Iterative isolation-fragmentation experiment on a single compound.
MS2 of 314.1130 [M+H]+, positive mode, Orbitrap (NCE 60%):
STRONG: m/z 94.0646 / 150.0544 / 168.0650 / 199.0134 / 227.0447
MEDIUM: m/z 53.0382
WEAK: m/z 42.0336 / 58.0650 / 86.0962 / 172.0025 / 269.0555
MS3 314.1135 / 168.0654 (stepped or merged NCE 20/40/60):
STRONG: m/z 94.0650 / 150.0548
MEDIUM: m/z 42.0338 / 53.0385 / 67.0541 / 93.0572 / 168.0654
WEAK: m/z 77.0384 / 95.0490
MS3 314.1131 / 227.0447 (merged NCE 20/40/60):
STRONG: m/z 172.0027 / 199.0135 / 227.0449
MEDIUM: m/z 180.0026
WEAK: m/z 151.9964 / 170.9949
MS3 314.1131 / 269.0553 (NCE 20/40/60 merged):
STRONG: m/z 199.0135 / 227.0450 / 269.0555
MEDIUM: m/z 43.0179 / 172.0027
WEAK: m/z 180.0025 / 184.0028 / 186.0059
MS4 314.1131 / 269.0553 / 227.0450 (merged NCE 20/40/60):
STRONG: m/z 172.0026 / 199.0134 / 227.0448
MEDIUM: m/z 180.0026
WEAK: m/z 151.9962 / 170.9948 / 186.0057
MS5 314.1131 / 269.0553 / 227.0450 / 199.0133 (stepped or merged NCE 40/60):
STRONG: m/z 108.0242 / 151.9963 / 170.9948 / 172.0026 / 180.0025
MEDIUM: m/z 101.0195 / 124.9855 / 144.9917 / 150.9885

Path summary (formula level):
C16H16N3O4+, minus C2H7N gives C14H9N2O4+, minus C2H2O gives C12H7N2O3+, minus C2H4 gives C10H3N2O3+
{"formula": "C16H15N3O4", "smiles": "C(=O)(Nc1ccc2c(c1)NC(=O)CO2)c1c(C)cc(C)[nH]c1=O"}
